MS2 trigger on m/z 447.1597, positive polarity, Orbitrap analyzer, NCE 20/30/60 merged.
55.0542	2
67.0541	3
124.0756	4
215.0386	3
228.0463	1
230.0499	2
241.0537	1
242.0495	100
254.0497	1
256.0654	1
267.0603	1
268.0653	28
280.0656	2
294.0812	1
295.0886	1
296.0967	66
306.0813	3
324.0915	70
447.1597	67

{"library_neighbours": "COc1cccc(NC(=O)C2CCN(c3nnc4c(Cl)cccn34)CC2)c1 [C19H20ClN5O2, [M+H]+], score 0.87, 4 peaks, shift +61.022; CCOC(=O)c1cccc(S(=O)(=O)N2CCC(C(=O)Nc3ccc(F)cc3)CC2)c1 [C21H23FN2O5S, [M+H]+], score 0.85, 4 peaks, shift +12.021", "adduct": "[M+H]+", "neutral_mass": "446.1525", "formula": "C23H22N6O2S", "fragments": "324.0915 C16H14N5OS+; 296.0967 C15H14N5S+; 242.0495 C11H8N5S+", "smiles": "COc1cccc(NC(=O)C2CCN(c3nc4ccc(-c5cncnc5)nc4s3)CC2)c1", "name": "N-(3-METHOXYPHENYL)-1-[5-(PYRIMIDIN-5-YL)-[1,3]THIAZOLO[5,4-B]PYRIDIN-2-YL]PIPERIDINE-4-CARBOXAMIDE"}
